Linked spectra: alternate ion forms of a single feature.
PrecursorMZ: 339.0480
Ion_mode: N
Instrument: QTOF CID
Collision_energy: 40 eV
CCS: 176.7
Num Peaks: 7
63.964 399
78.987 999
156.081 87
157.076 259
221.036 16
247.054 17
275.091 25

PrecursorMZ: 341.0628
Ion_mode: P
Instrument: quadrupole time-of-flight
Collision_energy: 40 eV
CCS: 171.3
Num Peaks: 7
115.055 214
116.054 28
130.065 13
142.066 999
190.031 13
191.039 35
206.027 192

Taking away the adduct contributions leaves 340.0553 from 339.0480 as [M-H]-, 340.0555 from 341.0628 as [M+H]+.
formula	C14H16N2O4S2
fragments	from the [M-H]- precursor, 78.987 CH3O2S-; 63.964 O2S-
smiles	Cc1cnc2c(S(=O)(=O)NC3CCS(=O)(=O)C3)cccc2c1
